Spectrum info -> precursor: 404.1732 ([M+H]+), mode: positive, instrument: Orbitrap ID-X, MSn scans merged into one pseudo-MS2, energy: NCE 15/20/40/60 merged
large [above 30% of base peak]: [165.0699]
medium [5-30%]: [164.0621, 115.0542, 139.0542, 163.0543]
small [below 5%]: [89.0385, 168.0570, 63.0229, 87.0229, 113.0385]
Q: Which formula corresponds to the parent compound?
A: C22H21N5O3
Q: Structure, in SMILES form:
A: Nc1c(C(=O)N2CCN(C3c4ccccc4-c4ccccc43)CC2)[nH]c(=O)[nH]c1=O
